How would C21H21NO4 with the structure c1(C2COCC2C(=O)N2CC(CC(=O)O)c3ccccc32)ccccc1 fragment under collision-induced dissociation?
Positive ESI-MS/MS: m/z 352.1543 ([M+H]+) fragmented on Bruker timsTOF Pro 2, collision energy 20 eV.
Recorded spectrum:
abundant, above 30% of base peak	118.0655, 147.0809, 178.0867, 352.1548
less abundant, 5-30%	91.0550, 119.0862, 129.0704, 145.0654, 160.0763, 175.0759
low abundance, below 5%	157.0653, 162.0555, 204.0663, 292.1339, 322.1434, 334.1436
Collision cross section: 182.6
